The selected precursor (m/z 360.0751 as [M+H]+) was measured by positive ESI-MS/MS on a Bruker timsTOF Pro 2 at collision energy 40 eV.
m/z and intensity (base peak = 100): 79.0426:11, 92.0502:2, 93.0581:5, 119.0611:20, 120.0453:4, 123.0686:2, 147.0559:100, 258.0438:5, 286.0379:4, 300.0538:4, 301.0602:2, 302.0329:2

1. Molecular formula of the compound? C17H14ClN3O4
2. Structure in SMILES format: COc1cc(OC)c(NC(=O)c2cc(-c3ccncc3)on2)cc1Cl
3. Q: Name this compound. N-(5-chloro-2,4-dimethoxyphenyl)-5-(pyridin-4-yl)-1,2-oxazole-3-carboxamide
